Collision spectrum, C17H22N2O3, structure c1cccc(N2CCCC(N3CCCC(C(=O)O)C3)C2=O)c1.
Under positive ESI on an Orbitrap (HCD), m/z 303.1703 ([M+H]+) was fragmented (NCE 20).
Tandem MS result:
- above 30% of base peak: 146.0964 [C10H12N+] 303.1705 [C17H23N2O3+]
- 5-30%: 182.1176 [C10H16NO2+] 285.1600 [C17H21N2O2+]
- below 5%: 148.1122 [C10H14N+] 275.1755 [C16H23N2O2+]
